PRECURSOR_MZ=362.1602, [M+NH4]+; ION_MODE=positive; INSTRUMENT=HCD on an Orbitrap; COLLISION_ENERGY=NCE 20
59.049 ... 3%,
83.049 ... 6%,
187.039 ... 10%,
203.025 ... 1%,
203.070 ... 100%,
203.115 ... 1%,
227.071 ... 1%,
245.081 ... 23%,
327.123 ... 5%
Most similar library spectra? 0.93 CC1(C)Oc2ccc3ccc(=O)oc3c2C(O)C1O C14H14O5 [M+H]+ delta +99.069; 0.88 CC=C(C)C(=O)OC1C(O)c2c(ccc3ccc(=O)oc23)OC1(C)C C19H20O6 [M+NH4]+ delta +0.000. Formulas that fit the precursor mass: C12H20N6O4S (-0.9 ppm), C15H16F4N4O (+1.0 ppm), C19H20O6 (+1.1 ppm), C9H18F2N6O6 (+2.3 ppm), C14H20F4O5 (+4.9 ppm); 38 CHNOPSFCl formulas within 5 ppm. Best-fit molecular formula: C19H20O6. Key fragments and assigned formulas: 327.123 C19H19O5+; 245.081 C14H13O4+; 203.070 C12H11O3+; 187.039 C11H7O3+; 83.049 C5H7O+. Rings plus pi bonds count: 10. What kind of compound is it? Coumarins and derivatives / Pyranocoumarins. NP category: Shikimates and Phenylpropanoids / Coumarins. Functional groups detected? ester, alcohol, benzene ring. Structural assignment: CC=C(C)C(=O)OC1c2c(ccc3ccc(=O)oc23)OC(C)(C)C1O. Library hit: Qianhucoumarin A. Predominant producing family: Apiaceae.
